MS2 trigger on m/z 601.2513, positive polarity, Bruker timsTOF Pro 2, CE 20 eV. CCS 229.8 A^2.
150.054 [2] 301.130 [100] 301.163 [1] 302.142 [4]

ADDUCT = [2M+H]+
FORMULA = C15H16N4O3
FRAGMENTS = 301.130 C15H17N4O3+
RDBE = 10
SMILES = Cc1ncc(C(=O)NC(Cc2ccncc2)C(=O)O)c(C)n1
